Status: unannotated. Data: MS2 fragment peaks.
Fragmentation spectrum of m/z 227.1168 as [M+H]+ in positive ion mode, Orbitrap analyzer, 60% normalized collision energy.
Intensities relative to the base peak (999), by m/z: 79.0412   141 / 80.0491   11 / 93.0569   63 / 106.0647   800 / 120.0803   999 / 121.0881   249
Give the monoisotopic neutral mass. 226.1106. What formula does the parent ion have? C14H15N2O+. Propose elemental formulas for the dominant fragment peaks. 121.0881 C8H11N+; 120.0803 C8H10N+; 106.0647 C7H8N+. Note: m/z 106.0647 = C7H8N+. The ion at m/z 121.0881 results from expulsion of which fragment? C6H4NO. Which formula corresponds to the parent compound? C14H14N2O. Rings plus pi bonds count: 9. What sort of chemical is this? Organic oxygen compounds > Organooxygen compounds > Carbonyl compounds. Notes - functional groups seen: ketone; pyridine. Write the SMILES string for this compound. CC(C)(C(=O)c1cccnc1)c1cccnc1. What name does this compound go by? metyrapone.
